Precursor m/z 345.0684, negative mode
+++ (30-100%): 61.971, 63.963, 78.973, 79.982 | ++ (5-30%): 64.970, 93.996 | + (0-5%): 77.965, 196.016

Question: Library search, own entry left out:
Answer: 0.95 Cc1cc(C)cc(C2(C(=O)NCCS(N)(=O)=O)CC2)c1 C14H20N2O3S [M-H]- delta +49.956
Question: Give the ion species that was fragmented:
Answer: [M-H]-
Question: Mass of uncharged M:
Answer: 346.0754
Question: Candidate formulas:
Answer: C12H13ClF2N6O2 (+0.1 ppm), C14H19ClN2O4S (+0.8 ppm), C20H11FN2O3 (+0.9 ppm); 114 CHNOPSFCl formulas within 10 ppm
Question: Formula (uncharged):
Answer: C14H19ClN2O4S
Question: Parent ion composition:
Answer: C14H18ClN2O4S-
Question: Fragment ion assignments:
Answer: 93.996 CH4NO2S-; 79.982 H2NO2S-; 78.973 HNO2S-; 64.970 HO2S-; 63.963 O2S-; 61.971 NOS-
Question: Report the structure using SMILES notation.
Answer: COc1cc(Cl)ccc1C(=O)N1CCCC(CS(N)(=O)=O)C1
Question: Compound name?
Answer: [1-(4-chloro-2-methoxybenzoyl)piperidin-3-yl]methanesulfonamide
Question: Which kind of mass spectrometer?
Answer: Bruker timsTOF Pro 2
Question: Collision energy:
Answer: 60 eV
Question: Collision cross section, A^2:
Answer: 175.8
